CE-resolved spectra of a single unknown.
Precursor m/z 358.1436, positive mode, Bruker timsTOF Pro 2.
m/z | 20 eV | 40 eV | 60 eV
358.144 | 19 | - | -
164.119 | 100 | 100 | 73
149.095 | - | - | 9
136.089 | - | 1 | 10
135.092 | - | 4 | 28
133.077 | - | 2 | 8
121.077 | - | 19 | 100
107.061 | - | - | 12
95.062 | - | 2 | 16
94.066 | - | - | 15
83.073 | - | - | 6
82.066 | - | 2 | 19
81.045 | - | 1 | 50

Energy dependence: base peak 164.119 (C9H14N3+) at low CE -> 121.077 (C7H9N2+) at high CE.
1. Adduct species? [M+H]+
2. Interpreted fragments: 164.119 C9H14N3+, 135.092 C8H11N2+, 121.077 C7H9N2+, 107.061 C6H7N2+, 95.062 C5H7N2+, 94.066 C6H8N+, 82.066 C5H8N+, 81.045 C4H5N2+
3. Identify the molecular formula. C18H20ClN5O
4. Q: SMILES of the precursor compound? Clc1cccc(-c2noc(CCN3CCCC(c4ccn[nH]4)C3)n2)c1
